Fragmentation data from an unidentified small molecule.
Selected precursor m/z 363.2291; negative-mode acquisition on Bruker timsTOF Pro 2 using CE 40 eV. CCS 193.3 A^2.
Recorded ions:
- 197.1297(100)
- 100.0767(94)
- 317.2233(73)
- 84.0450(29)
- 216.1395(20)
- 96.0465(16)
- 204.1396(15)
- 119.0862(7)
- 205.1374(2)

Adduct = [M+HCOO]-
Formula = C19H30N2O2
Smiles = CC(NC(=O)CCNC(=O)C(C)(C)C)C(C)(C)c1ccccc1
Name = 2,2-dimethyl-N-{2-[(3-methyl-3-phenylbutan-2-yl)carbamoyl]ethyl}propanamide
